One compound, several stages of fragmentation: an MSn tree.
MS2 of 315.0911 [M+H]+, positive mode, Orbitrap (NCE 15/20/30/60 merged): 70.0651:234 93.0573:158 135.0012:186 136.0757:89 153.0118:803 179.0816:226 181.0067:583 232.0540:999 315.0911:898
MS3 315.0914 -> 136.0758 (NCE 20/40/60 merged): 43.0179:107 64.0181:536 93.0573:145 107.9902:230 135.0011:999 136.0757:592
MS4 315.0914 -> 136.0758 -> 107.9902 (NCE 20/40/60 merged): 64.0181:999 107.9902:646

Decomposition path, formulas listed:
C15H15N4O2S+ -(C7H5N3OS)-> C8H10NO+
Q: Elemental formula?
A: C15H14N4O2S
Q: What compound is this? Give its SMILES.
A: c12cccnc1sc(C(=O)N1CCCC1c1cc(C)on1)n2
